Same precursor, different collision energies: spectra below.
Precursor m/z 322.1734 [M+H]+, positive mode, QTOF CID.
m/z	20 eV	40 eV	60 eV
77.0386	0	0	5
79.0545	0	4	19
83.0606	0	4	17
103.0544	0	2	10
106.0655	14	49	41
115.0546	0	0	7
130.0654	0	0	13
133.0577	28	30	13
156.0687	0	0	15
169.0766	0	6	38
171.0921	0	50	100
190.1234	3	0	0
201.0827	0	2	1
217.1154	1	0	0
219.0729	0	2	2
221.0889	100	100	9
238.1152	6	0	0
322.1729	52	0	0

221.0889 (C12H11F2N2+) is most intense at low collision energy but is overtaken by 171.0921 (C11H11N2+) at high collision energy.
Chemical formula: C17H21F2N3O. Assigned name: N-{2-[1-(difluoromethyl)-1H-imidazol-2-yl]-1-phenylethyl}pentanamide. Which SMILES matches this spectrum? C(C)CCC(=O)NC(Cc1nccn1C(F)F)c1ccccc1.
